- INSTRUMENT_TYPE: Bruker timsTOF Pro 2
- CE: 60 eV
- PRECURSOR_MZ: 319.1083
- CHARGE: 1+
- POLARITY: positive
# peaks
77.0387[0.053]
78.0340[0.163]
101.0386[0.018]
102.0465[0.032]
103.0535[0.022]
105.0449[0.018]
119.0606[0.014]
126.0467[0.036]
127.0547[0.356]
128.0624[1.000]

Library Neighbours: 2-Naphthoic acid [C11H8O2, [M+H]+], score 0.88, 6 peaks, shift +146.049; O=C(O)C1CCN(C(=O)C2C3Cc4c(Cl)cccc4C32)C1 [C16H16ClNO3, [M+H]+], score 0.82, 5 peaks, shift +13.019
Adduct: [M+H]+
Neutral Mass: 318.1004
Candidate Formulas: C19H14N2O3 (+1.8 ppm), C11H24ClO6P (+3.5 ppm), C12H22F3O2PS (-6.3 ppm), C12H25ClFO2PS (+7.8 ppm), C17H13F3N2O (+9.5 ppm); 69 CHNOPSFCl formulas within 10 ppm
Formula: C19H14N2O3
Smiles: O=C(OCCC#Cc1ccccc1)c1cnc2ccccn2c1=O
